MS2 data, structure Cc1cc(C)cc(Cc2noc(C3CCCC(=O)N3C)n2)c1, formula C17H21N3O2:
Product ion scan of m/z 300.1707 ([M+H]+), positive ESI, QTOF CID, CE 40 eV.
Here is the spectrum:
84.0807 (27, C5H10N+), 91.0543 (2, C7H7+), 112.0761 (100, C6H10NO+), 119.0857 (14, C9H11+)
CCS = 177.1
